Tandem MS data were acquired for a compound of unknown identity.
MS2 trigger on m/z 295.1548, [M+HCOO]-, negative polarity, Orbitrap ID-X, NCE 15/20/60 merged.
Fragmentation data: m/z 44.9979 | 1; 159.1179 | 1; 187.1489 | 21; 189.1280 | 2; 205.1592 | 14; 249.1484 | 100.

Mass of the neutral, [M+HCOO]- basis: 295.1548 - 44.9982 = 250.1566 Da
The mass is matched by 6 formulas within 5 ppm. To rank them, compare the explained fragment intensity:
C15H22O3 -1.2 ppm, 100%
C9H23N4O2P +2.9 ppm, 100%
C8H19FN6O2 +5.0 ppm, 100%
C10H23ClN4O +2.2 ppm, 84%
C13H24F2S -0.3 ppm, 73%
Equal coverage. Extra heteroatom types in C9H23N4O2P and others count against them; C15H22O3 stands (-1.2 ppm, RDBE 5).
Annotated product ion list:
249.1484 C15H21O3-, loss of formic acid from the adduct (CH2O2)
205.1592 C14H21O-, loss of C2H2O4
187.1489 C14H19-, loss of C2H4O5
Product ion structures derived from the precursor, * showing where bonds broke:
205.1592 *C1=CC2(O)CC(C)(C)CC23C(C)CCC13
187.1489 *C1=CC2(*)CC(C)(C)CC23C(C)CCC13
Final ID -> C1(C)CCC2C(C(=O)O)=CC3(O)CC(C)(C)CC123 | C15H22O3
Similar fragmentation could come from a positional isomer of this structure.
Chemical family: Sesquiterpenoids
